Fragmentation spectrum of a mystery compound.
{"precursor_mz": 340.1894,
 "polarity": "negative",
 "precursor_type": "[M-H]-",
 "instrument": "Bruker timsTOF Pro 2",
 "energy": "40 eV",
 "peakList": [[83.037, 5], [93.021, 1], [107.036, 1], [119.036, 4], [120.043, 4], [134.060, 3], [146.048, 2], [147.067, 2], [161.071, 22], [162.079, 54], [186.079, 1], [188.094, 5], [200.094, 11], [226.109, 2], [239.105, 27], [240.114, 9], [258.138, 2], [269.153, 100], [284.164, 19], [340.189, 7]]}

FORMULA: C17H23N7O
SMILES: CCc1nnc(CC2CCC(Nc3c(C)c(C)nc4ncnn34)C2)o1
